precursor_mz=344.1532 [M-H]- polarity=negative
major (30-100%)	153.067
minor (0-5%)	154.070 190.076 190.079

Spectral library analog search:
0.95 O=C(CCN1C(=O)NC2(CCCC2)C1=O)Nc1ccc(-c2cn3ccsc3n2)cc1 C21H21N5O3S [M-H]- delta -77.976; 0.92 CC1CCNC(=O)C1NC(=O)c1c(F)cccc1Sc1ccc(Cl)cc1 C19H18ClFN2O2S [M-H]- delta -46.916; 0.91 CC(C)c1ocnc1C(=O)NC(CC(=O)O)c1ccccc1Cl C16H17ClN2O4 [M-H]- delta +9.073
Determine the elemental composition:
C17H20FN5O2
The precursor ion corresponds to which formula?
C17H19FN5O2-
Rings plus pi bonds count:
10
Structure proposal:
Cc1cc(NC(=O)NCC(=O)NCC2CC2)nn1-c1cccc(F)c1
Instrument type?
Bruker timsTOF Pro 2
Which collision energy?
20 eV
Collision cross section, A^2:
186.8
